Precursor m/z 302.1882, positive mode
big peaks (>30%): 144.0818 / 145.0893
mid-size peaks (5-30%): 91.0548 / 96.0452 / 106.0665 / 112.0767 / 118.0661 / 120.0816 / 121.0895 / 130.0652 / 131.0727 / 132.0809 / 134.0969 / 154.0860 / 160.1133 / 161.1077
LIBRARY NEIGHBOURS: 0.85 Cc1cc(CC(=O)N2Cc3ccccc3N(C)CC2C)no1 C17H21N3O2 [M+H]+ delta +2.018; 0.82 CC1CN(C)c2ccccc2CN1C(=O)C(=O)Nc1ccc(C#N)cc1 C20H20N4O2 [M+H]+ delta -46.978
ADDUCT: [M+H]+
FORMULA: C17H23N3O2
RDBE: 8
SMILES: O=C1CCC(C(=O)N2Cc3ccccc3N(C)CC2C)CN1
INSTRUMENT: Bruker timsTOF Pro 2
COLLISION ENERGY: 60 eV
CCS: 169.4
